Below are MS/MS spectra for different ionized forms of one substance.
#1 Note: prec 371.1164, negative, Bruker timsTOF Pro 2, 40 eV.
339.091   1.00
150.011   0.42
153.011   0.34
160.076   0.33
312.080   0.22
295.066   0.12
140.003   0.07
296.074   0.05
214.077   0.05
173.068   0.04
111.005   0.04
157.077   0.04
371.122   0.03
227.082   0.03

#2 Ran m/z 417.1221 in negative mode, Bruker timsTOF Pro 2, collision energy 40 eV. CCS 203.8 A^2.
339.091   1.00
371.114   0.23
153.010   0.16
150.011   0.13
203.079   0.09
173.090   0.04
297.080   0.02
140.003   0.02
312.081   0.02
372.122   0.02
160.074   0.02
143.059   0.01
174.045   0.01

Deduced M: 372.1237 from 371.1164 as [M-H]-; 372.1239 from 417.1221 as [M+HCOO]-.
1. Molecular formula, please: C20H21ClN2O3
2. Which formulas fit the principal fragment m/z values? from the [M-H]- precursor, 339.091 C19H16ClN2O2-; 312.080 C18H15ClNO2-; 160.076 C10H10NO-; 153.011 C8H6ClO-; 150.011 C8H5ClN-
3. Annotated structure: COC(CNC(=O)c1ccc2c(c1)CCN2C(C)=O)c1ccc(Cl)cc1
4. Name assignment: 1-acetyl-N-[2-(4-chlorophenyl)-2-methoxyethyl]-2,3-dihydro-1H-indole-5-carboxamide
